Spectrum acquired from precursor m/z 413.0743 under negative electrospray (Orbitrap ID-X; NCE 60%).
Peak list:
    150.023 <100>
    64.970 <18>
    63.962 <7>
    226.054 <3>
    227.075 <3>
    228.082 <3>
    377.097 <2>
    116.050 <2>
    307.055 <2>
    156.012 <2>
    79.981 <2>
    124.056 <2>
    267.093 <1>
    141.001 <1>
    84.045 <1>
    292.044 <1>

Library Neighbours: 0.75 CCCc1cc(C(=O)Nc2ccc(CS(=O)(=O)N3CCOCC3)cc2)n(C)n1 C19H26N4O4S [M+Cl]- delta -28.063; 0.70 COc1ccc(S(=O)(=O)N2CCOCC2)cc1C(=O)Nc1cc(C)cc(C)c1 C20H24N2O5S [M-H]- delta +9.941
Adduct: [M+Cl]-
Candidate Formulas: C18H19FN2O4S (-0.2 ppm), C29H14O (+1.1 ppm), C11H14ClF3N10 (+1.4 ppm), C23H16F2O3 (-4.9 ppm); 80 CHNOPSFCl formulas within 5 ppm
Formula: C18H19FN2O4S
Fragments: 150.023 C4H8NO3S-; 64.970 HO2S-; 63.962 O2S-
Groups: amide; sulfonamide; benzene ring; aryl fluoride
Smiles: Cc1cc(NC(=O)c2cccc(S(=O)(=O)NC3CCOC3)c2)ccc1F
